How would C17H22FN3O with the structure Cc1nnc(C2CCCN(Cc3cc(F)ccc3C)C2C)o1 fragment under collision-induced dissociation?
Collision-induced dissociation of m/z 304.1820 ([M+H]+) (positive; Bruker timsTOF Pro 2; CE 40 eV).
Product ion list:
# mass  norm. int.
77.039  4
103.055  8
123.061  100
139.087  11
